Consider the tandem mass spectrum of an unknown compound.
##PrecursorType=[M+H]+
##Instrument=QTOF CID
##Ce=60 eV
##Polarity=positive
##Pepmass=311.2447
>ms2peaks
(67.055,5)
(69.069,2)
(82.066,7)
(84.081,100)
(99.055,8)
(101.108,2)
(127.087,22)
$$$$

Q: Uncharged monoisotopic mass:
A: 310.2369
Q: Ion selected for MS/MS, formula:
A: C16H31N4O2+
Q: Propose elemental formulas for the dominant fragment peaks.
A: 127.087 C6H11N2O+; 99.055 C4H7N2O+; 84.081 C5H10N+; 82.066 C5H8N+; 67.055 C5H7+
Q: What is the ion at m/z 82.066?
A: C5H8N+
Q: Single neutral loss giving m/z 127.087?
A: C10H20N2O
Q: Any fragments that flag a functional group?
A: 84.081 = tetrahydropyridinium (piperidine type)
Q: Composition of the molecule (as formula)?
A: C16H30N4O2
Q: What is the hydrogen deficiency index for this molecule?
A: 4
Q: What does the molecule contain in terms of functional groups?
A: urea, piperidine, long alkyl chain
Q: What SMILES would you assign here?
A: C1CCCCCC(NC(=O)N2CCC(NC(=O)NC)CC2)C1
